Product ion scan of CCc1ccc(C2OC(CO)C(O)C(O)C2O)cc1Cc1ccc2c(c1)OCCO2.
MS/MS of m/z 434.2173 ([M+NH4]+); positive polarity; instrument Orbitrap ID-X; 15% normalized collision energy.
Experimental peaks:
{"peakList": [[149.0593,999],[161.0957,100],[185.0958,52],[245.1170,50],[263.1276,178],[279.1381,57],[321.1486,103],[434.2176,56]]}
